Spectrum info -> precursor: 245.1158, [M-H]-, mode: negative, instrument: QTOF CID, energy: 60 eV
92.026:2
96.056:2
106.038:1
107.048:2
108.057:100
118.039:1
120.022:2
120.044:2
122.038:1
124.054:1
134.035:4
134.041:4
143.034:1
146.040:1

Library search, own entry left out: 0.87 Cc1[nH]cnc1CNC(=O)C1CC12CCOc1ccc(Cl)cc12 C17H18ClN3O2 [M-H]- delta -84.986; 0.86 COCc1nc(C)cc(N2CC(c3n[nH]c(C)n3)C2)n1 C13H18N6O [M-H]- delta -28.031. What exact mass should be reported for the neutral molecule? 246.1229. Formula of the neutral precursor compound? C11H14N6O. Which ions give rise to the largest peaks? 134.035 C6H4N3O-; 108.057 C5H6N3-. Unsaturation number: 8. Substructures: methoxy, pyrimidine. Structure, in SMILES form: n1c(C2CN(c3nccc(OC)n3)C2)n[nH]c1C.
